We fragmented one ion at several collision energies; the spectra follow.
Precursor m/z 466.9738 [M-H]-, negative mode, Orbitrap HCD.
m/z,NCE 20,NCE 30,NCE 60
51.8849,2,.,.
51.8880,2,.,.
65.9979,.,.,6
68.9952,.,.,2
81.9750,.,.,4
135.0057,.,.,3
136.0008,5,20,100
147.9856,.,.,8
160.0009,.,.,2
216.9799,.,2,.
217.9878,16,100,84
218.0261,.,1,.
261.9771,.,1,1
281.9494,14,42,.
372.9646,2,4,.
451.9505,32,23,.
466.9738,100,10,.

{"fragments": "451.9505 C15H8ClF3N2O5S2-", "formula": "C16H12ClF3N2O5S2", "smiles": "COc1cc(Cl)c(NS(=O)(=O)c2cc(-c3cc(C(F)(F)F)on3)cs2)c(OC)c1", "name": "N-(2-chloro-4,6-dimethoxyphenyl)-4-[5-(trifluoromethyl)-1,2-oxazol-3-yl]thiophene-2-sulfonamide"}
